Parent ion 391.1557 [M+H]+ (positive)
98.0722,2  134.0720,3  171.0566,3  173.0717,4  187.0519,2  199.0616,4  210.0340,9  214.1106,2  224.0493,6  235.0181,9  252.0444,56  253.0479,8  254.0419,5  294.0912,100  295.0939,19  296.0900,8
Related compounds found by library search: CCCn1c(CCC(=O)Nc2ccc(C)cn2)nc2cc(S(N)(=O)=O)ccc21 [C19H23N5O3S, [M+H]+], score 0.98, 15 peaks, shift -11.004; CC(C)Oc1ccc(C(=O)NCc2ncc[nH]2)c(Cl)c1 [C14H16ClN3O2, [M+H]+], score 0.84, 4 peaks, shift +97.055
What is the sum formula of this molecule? C17H22N6O3S
Annotated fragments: 294.0912 C13H16N3O3S+; 252.0444 C10H10N3O3S+; 235.0181 C10H7N2O3S+; 134.0720 C7H8N3+
Annotated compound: N-(3-methyl-1H-pyrazol-5-yl)-3-(1-propyl-5-sulfamoyl-1H-1,3-benzodiazol-2-yl)propanamide
Proposed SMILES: CCCn1c(CCC(=O)Nc2cc(C)n[nH]2)nc2cc(S(N)(=O)=O)ccc21
Instrument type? Bruker timsTOF Pro 2
Collision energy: 40 eV
Collision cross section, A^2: 199.9
